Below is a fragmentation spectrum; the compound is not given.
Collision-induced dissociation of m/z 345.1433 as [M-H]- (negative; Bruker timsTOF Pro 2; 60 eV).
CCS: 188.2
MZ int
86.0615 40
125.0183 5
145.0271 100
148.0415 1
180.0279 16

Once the [M-H]- adduct is accounted for, M = 345.1433 + 1.0073 = 346.1506 Da.
We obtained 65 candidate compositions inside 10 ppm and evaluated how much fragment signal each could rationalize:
C16H21F3N2O3 +0.4 ppm, 100%
C12H20F2N8S +1.8 ppm, 100%
C16H24F2N2O2S -6.0 ppm, 100%
The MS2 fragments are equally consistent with C16H21F3N2O3 and with C12H20F2N8S; C16H21F3N2O3 is the formula (+0.4 ppm, RDBE 6).
Explained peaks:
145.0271 C7H4F3-, loss of C9H16N2O3
86.0615 C4H8NO-, loss of C12H12F3NO2
Fragmentation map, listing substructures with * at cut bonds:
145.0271 *c1ccc(C(F)(F)F)cc1
The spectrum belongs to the C16H21F3N2O3 compound CN(CC1(O)CCOCC1)C(=O)NCc1ccc(C(F)(F)F)cc1.
